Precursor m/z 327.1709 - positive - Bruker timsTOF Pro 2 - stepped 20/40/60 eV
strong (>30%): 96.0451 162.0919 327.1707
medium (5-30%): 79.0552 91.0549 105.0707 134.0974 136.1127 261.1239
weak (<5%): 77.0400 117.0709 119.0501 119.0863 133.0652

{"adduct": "[M+H]+", "candidate_formulas": "C19H22N2O3 (+1.8 ppm), C9H23FN8O2S (-3.8 ppm), C15H26F3O2P (+4.2 ppm), C10H27N6O2PS (-5.4 ppm), C13H27ClN2O5 (+8.5 ppm); 38 CHNOPSFCl formulas within 10 ppm", "formula": "C19H22N2O3", "fragments": "162.0919 C10H12NO+, 96.0451 C5H6NO+, 91.0549 C7H7+", "diagnostic_ions": "77.0400 = phenyl", "rdbe": "10", "smiles": "O=C(NCC1COc2ccccc2O1)N1CC2C3C=CC(C3)C2C1"}
